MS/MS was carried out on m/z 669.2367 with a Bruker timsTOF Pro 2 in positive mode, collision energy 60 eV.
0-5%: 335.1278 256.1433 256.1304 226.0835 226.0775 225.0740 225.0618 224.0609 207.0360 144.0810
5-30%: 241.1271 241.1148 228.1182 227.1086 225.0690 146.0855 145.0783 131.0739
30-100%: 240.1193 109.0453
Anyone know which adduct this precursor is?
[2M+H]+
Suggest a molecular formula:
C17H19FN2O2S
What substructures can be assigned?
aniline nitrogen; sulfonamide; benzene ring; aryl fluoride
Q: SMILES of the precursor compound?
CS(=O)(=O)N1CCc2c(cccc2NCc2cccc(F)c2)C1
